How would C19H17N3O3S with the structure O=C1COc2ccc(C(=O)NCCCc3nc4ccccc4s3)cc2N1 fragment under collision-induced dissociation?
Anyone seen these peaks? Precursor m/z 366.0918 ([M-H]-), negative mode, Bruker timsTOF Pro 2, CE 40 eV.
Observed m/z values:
STRONG, 30-100%:
191.0646; 338.0973; 120.0455; 148.0403; 118.0298
MEDIUM, 5-30%:
366.0934; 336.0816; 161.0358; 145.0403
WEAK, 0-5%:
163.0516
